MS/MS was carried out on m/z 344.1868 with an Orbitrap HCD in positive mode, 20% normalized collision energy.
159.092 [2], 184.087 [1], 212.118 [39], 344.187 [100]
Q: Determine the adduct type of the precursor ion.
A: [M+H]+
Q: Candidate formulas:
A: C21H21N5 (-0.5 ppm), C13H31ClN3O3P (+1.1 ppm), C11H27FN5O4P (+3.1 ppm), C12H30ClN5O2S (-3.9 ppm); 19 CHNOPSFCl formulas within 5 ppm
Q: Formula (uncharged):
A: C21H21N5
Q: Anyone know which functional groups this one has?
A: nitrile, benzene ring, pyridine, imidazole
Q: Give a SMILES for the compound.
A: Cc1nc2ccccc2n1C1CN(c2nc3c(cc2C#N)CCCC3)C1
